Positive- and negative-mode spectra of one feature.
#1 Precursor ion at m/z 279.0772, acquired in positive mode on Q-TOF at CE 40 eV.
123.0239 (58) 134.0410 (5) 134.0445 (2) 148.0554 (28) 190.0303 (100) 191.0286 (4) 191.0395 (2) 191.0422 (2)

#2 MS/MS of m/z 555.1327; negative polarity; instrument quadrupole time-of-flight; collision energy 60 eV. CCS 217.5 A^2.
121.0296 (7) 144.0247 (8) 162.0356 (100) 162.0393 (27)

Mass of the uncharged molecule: 278.0699 from 279.0772 as [M+H]+, 278.0700 from 555.1327 as [2M-H]-.
1. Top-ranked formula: C13H11FN2O4
2. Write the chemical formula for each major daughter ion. from the [M+H]+ precursor, 190.0303 C10H5FNO2+; 148.0554 C9H7FN+; 134.0410 C8H5FN+
3. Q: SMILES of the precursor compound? c1(C(=O)NCCC(=O)O)cc(-c2ccc(F)cc2)on1
